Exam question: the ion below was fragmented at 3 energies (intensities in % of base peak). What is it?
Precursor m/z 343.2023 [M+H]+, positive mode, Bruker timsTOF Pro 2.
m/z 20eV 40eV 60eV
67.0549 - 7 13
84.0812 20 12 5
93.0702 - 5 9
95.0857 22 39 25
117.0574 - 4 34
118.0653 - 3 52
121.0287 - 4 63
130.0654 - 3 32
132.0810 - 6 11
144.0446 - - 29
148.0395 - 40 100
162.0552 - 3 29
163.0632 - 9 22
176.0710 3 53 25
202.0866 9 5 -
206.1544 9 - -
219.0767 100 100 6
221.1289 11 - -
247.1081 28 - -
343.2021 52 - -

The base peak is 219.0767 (C11H11N2O3+) when the collision energy is low and 148.0395 (C8H6NO2+) when it is high.
Question: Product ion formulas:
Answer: 247.1081 C13H15N2O3+, 221.1289 C12H17N2O2+, 219.0767 C11H11N2O3+, 176.0710 C10H10NO2+, 163.0632 C9H9NO2+, 162.0552 C9H8NO2+, 148.0395 C8H6NO2+, 144.0446 C9H6NO+
Question: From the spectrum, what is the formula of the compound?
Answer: C20H26N2O3
Question: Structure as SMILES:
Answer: O=C(O)c1cccc(NC2CCN(C(=O)C(C3CC3)C3CC3)CC2)c1
